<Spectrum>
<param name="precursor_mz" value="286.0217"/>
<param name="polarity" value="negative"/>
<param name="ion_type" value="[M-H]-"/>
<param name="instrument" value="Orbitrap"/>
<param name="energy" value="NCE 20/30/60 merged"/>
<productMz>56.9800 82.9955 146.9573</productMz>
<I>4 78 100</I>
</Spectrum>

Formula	C11H13NO4S2
Smiles	C=CCN(CC=C)S(=O)(=O)c1ccsc1C(=O)O
